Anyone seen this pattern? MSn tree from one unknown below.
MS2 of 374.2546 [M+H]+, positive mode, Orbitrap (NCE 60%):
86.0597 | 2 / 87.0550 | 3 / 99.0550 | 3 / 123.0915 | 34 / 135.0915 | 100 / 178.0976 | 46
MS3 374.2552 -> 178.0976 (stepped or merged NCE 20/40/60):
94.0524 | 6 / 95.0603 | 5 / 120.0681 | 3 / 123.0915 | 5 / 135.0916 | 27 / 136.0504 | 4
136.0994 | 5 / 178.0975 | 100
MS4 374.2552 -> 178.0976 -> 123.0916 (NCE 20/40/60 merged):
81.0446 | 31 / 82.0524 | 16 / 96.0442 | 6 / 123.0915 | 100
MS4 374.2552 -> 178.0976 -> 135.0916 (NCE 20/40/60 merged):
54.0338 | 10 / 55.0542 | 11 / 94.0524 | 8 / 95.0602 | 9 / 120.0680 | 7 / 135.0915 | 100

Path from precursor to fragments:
C20H32N5O2+ -(C11H20N2O)-> C9H12N3O+ -(C2HNO)-> C7H11N2+
C20H32N5O2+ -(C11H20N2O)-> C9H12N3O+ -(CHNO)-> C8H11N2+
formula	C20H31N5O2
smiles	C(=O)(NCc1cnc2n1CCCC2)N1CCN(C(C)=O)C2(CCCCC2)C1
